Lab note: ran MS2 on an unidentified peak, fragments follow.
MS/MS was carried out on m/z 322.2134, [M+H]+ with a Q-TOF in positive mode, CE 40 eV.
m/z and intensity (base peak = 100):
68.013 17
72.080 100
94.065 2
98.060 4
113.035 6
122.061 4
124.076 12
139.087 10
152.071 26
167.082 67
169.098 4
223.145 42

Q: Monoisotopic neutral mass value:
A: 321.2052
Q: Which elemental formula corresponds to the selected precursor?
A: C17H28N3O3+
Q: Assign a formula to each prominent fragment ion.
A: 223.145 C12H19N2O2+; 167.082 C8H11N2O2+; 152.071 C8H10NO2+; 139.087 C7H11N2O+; 124.076 C7H10NO+; 113.035 C4H5N2O2+; 72.080 C4H10N+; 68.013 C3H2NO+
Q: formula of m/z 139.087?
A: C7H11N2O+
Q: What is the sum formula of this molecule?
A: C17H27N3O3
Q: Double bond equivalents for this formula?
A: 6
Q: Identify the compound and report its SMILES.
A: CCC(C)c1cc(C(=O)NC(C(=O)N2CCCC2)C(C)C)on1
